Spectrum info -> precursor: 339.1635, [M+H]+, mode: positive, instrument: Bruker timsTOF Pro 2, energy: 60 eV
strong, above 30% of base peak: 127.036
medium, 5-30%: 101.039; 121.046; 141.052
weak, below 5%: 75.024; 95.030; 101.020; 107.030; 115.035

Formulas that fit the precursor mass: C16H20F2N4O2 (+2.3 ppm), C13H24ClF5N2 (+4.2 ppm), C11H21ClF2N8 (+4.9 ppm), C15H24F2O6 (+6.3 ppm), C14H19F5N4 (+9.6 ppm); 45 CHNOPSFCl formulas within 10 ppm
Which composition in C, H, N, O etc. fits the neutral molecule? C16H20F2N4O2
MS2 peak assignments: 127.036 C7H5F2+
Structure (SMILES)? c1cc(C(NC(=O)NCc2noc(C)n2)C(C)(C)C)c(F)cc1F
